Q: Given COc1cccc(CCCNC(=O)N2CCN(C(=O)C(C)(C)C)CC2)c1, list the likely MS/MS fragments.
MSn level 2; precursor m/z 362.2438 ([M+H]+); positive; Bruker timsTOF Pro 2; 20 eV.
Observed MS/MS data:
85.0771:2[C4H9N2+] 87.0928:24[C4H11N2+] 171.1498:100[C9H19N2O+] 260.1766:5[C15H22N3O+] 276.1717:4[C15H22N3O2+] 362.2452:29[C20H32N3O3+]
CCS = 183.1
